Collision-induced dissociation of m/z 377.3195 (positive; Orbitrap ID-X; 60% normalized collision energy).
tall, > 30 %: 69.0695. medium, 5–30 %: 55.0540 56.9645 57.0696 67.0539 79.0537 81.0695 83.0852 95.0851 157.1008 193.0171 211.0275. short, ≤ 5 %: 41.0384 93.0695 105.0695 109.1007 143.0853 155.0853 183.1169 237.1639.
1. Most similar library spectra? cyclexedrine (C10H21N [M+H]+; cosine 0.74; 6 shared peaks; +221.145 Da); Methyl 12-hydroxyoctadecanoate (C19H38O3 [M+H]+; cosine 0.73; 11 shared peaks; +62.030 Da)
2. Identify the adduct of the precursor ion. [M+H-2H2O]+
3. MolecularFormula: C28H44O2
